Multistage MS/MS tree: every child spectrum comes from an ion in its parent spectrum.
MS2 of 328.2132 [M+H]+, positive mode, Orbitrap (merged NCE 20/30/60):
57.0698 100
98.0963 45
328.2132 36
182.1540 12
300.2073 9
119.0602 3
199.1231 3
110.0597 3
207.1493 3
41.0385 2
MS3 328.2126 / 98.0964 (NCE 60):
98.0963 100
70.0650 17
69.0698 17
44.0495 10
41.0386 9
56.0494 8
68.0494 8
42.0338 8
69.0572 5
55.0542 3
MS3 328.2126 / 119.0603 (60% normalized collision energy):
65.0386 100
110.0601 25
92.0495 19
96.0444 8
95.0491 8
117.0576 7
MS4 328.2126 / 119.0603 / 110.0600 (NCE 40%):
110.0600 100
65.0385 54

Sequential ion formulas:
C18H26N5O+, minus C12H14N4O gives C6H12N+
C18H26N5O+, minus C11H19N3O gives C7H7N2+
Give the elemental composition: C18H25N5O
Which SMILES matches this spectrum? CC(C)(C)C(=O)N1CCC(Cn2cc(-c3ccccn3)nn2)CC1
